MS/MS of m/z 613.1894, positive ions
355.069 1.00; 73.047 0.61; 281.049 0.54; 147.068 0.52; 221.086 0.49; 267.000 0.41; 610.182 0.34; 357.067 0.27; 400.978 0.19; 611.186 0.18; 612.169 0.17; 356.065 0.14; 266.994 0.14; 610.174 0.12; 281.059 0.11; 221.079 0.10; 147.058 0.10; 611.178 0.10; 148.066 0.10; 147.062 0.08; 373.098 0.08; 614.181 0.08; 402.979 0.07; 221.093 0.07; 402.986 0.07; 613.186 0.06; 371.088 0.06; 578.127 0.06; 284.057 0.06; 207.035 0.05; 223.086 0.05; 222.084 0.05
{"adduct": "[2M+Na]+", "formula": "C13H17N3O3S", "groups": "aniline nitrogen, sulfonamide, benzene ring, pyrazole", "smiles": "CCOc1ccccc1NS(=O)(=O)c1c(C)n[nH]c1C", "name": "N-(2-ethoxyphenyl)-3,5-dimethyl-1H-pyrazole-4-sulfonamide", "instrument": "Bruker timsTOF Pro 2", "collision_energy": "stepped 20/40/60 eV", "ccs": "229.5"}
